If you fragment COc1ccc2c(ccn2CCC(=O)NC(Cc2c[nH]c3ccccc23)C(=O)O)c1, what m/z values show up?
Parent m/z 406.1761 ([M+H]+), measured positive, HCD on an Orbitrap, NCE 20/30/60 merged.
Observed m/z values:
strong, > 30 %	160.0754,188.0707
medium, 5–30 %	130.0650,145.0517,117.0568,406.1766,202.0864,146.0596
